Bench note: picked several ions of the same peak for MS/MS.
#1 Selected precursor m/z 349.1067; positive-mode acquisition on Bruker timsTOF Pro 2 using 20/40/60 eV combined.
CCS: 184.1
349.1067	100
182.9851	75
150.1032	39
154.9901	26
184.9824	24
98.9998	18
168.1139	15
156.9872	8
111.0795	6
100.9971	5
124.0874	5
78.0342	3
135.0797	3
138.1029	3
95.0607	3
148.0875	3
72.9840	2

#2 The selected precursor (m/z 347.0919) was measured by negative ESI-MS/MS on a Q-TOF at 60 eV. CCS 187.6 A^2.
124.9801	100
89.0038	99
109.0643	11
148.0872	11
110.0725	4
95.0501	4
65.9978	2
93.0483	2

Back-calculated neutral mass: 348.0994 from 349.1067 as [M+H]+; 348.0992 from 347.0919 as [M-H]-.
{"formula": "C16H17ClN4O3", "fragments": "from the [M+H]+ precursor, 182.9851 C8H4ClO3+, 154.9901 C7H4ClO2+, 150.1032 C8H12N3+, 124.0874 C6H10N3+, 98.9998 C5H4Cl+", "name": "7-chloro-N-{3-ethyl-5H,6H,7H,8H-[1,2,4]triazolo[4,3-a]pyridin-6-yl}-1,3-dioxaindane-5-carboxamide", "smiles": "C(=O)(NC1CCc2nnc(CC)n2C1)c1cc(Cl)c2c(c1)OCO2"}
